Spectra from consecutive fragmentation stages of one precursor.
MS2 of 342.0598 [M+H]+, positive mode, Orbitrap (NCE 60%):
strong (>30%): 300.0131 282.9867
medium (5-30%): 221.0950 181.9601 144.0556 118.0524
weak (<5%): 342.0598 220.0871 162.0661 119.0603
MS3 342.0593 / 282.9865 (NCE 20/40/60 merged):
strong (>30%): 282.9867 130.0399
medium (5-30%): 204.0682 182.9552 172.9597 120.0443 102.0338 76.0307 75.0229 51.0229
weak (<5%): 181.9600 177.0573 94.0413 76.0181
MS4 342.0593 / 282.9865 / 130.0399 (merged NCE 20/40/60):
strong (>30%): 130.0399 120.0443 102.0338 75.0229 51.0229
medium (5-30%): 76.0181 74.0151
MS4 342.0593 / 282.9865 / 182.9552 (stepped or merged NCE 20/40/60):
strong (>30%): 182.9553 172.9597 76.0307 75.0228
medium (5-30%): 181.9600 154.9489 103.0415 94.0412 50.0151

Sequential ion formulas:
C17H17BrN3+, minus C3H9N gives C14H8BrN2+
formula: C17H16BrN3
smiles: CC(C)Nc1nc(-c2ccc(Br)cc2)nc2ccccc12
